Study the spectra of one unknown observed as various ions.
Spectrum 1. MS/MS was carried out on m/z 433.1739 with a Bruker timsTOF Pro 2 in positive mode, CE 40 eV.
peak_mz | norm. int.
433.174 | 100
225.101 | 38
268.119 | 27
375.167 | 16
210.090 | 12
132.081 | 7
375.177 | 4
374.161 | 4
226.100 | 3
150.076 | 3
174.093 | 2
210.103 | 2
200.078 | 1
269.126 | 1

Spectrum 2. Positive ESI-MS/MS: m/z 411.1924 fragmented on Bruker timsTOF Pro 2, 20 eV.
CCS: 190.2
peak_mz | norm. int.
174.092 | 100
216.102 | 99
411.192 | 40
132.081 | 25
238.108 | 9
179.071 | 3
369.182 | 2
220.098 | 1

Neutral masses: 410.1847 from 433.1739 as [M+Na]+; 410.1851 from 411.1924 as [M+H]+.
Q: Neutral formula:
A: C23H26N2O5
Q: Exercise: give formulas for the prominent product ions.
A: from the [M+Na]+ precursor, 375.167 C21H24N2NaO3+, 374.161 C21H23N2NaO3+, 225.101 C12H14N2NaO+, 210.090 C12H13NNaO+, 132.081 C9H10N+
Q: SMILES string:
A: CC(=O)N1CCc2ccccc2C1CC(=O)NCCc1ccc(OCC(=O)O)cc1
